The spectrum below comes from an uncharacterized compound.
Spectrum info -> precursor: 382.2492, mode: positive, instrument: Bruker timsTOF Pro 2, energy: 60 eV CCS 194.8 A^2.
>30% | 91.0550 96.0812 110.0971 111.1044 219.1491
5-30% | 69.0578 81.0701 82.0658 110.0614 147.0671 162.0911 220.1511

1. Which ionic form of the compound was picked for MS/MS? [M+H]+
2. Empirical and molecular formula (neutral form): C23H31N3O2
3. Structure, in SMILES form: C1CN(C(C)C(=O)N(CC)Cc2ccccc2)CCC1Oc1ccncc1C
